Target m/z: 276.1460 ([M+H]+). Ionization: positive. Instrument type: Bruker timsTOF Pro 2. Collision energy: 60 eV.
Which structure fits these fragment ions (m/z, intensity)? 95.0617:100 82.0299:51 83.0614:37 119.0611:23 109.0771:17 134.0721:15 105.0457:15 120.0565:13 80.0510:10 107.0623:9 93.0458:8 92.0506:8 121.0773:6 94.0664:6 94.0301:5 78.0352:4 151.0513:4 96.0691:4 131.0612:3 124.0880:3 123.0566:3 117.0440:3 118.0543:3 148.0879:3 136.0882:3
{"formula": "C13H17N5O2", "name": "(4R,5R)-1-methyl-5-(1-methyl-1H-pyrazol-5-yl)-4-{[(1,2-oxazol-5-yl)methyl]amino}pyrrolidin-2-one", "smiles": "CN1C(=O)CC(NCc2ccno2)C1c1ccnn1C"}
